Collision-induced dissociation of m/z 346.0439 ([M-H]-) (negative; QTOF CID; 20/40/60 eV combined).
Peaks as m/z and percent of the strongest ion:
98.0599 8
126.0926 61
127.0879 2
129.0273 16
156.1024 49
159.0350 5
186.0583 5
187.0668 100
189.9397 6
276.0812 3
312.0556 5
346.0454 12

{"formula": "C15H19Cl2NO2S", "smiles": "O=C(CSCc1ccc(Cl)cc1Cl)NC1(CCO)CCC1", "name": "2-{[(2,4-dichlorophenyl)methyl]sulfanyl}-N-[1-(2-hydroxyethyl)cyclobutyl]acetamide"}
